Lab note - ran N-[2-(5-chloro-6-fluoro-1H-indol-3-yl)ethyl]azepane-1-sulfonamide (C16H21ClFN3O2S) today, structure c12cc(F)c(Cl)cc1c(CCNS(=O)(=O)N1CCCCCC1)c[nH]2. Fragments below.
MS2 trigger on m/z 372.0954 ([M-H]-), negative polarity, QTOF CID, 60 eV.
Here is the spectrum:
63.962 = 6 O2S-; 64.971 = 6 HO2S-; 77.966 = 14 NO2S-; 78.974 = 100; 79.981 = 15 H2NO2S-; 94.992 = 16 H3N2O2S-; 177.072 = 59
CCS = 174.6
